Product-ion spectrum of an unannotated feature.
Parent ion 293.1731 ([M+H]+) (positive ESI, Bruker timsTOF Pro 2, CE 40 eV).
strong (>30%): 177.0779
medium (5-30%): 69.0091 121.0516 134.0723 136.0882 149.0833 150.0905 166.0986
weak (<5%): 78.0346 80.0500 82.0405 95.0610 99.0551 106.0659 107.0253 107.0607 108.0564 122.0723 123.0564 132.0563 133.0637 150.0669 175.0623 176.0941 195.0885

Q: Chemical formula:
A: C13H20N6O2
Q: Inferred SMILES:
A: COCc1nc2n(n1)CCCC2Nc1nc(C(C)C)no1
